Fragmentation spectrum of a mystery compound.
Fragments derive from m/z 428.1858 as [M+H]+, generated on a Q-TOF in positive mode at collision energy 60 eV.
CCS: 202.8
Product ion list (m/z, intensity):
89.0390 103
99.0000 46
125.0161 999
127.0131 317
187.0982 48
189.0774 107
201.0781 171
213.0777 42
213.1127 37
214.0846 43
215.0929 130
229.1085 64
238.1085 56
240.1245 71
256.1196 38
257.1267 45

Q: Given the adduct [M+H]+, what is the neutral mass? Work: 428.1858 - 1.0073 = 427.1785 Da.
10 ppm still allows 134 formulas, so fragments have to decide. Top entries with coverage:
C20H25N7O2S -1.2 ppm, 100%
C20H31ClN3O3P -1.5 ppm, 100%
C19H29N3O6S +1.9 ppm, 100%
C22H26ClN5O2 +2.4 ppm, 100%
C21H26N5O3P +2.8 ppm, 100%
Both C22H26ClN5O2 and C20H25N7O2S annotate the same product ions, yet the formula is C22H26ClN5O2 (+2.4 ppm, RDBE 12).
Reading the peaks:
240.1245 C13H14N5+, loss of C9H13ClO2
238.1085 C13H12N5+, loss of C9H15ClO2
229.1085 C12H13N4O+, loss of C10H14ClNO
215.0929 C11H11N4O+, loss of C11H16ClNO
213.0777 C11H9N4O+, loss of C11H18ClNO
189.0774 C9H9N4O+, loss of C13H18ClNO
187.0982 C10H11N4+, loss of C12H16ClNO2
125.0161 C7H6Cl+, loss of C15H21N5O2; chlorobenzyl
89.0390 C7H5+, loss of C15H22ClN5O2
Structure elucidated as CCOC(=O)c1cnc2c(c(C)nn2C)c1N1CCN(Cc2ccc(Cl)cc2)CC1; its formula is C22H26ClN5O2.
